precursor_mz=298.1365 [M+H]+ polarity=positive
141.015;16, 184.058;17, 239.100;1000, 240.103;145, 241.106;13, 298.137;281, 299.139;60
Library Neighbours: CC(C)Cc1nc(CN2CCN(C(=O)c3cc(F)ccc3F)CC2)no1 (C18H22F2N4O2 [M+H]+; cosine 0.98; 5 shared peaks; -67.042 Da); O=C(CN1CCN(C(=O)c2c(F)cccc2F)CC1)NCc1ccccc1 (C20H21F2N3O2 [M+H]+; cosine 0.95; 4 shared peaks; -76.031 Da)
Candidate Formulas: C14H17F2N3O2 (+1.1 ppm), C17H19N3S (-2.5 ppm), C17H16FN3O (+5.0 ppm), C13H22ClF2NO2 (-5.0 ppm), C8H20ClN7O3 (-8.0 ppm); 23 CHNOPSFCl formulas within 10 ppm
Formula: C14H17F2N3O2
Fragments: 239.100 C12H13F2N2O+
Rdbe: 7
Smiles: NC(=O)CCN1CCN(C(=O)c2ccc(F)cc2F)CC1
Name: 3-[4-(2,4-difluorobenzoyl)piperazin-1-yl]propanamide
Instrument: Bruker timsTOF Pro 2
Collision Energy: 20 eV
Ccs: 168.9
